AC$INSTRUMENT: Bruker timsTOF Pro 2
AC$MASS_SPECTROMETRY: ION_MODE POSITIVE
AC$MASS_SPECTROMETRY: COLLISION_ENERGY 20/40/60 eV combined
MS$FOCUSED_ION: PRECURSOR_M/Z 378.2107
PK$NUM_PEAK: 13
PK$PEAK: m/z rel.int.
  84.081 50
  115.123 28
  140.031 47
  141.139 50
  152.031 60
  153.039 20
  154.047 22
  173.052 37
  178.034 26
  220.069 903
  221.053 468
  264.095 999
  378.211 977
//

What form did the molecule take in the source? [M+H]+. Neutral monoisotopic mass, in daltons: 377.2027. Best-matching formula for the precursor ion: C19H26F2N5O+. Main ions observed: 264.095 C13H12F2N3O+, 221.053 C11H7F2N2O+, 220.069 C11H8F2N3+. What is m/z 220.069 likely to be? C11H8F2N3+. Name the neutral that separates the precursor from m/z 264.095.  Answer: C6H14N2. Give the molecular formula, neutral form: C19H25F2N5O. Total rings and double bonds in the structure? 9. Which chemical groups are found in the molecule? amide; tertiary amine; benzene ring; piperazine; pyrazole; aryl fluoride. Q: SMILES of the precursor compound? CCN1CCN(CCNC(=O)c2cc(C)n(-c3c(F)cccc3F)n2)CC1. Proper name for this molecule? 1-(2,6-difluorophenyl)-N-[2-(4-ethylpiperazin-1-yl)ethyl]-5-methyl-1H-pyrazole-3-carboxamide.
